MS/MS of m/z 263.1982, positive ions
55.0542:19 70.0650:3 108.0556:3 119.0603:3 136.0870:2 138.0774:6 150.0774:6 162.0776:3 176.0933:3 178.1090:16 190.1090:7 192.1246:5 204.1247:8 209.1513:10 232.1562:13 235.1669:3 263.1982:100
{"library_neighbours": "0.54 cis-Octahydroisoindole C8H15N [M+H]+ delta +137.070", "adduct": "[M+H]+", "formula": "C13H22N6", "neutral_losses": "CH5N (methylamine) to 232.1562", "smiles": "CNC1CCN(c2cc(NCC3CC3)nc(N)n2)C1", "name": "Adriforant", "instrument": "Orbitrap ID-X", "collision_energy": "merged NCE 20/45/60"}
